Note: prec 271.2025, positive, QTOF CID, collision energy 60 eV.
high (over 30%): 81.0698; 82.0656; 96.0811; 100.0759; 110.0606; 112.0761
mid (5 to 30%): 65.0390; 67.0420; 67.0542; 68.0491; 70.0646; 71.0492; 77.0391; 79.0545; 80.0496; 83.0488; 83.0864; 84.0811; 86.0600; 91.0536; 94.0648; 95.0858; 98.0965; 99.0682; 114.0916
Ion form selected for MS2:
[M+H]+
State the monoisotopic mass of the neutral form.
270.1943
Any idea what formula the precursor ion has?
C14H27N2O3+
Which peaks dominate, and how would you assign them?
112.0761 C6H10NO+; 110.0606 C6H8NO+; 100.0759 C5H10NO+; 96.0811 C6H10N+; 82.0656 C5H8N+
Looking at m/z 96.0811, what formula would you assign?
C6H10N+
Q: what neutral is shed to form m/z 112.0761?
C8H17NO2
Informative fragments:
84.0811 = tetrahydropyridinium (piperidine type)
Formula:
C14H26N2O3
Sum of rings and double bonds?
3
Which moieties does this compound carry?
amide; alcohol; tertiary amine; piperidine
Tentative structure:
NC(=O)C1(O)CCCN(CCCC2CCOCC2)C1
